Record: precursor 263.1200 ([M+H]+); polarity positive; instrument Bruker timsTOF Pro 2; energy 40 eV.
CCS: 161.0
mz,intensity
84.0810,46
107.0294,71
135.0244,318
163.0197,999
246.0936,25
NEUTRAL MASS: 262.1118
FORMULA: C14H15FN2O2
GROUPS: amide; secondary amine; benzene ring; pyrrolidine; furan; aryl fluoride
SMILES: c12ccoc1c(F)ccc2C(=O)NCC1CCCN1
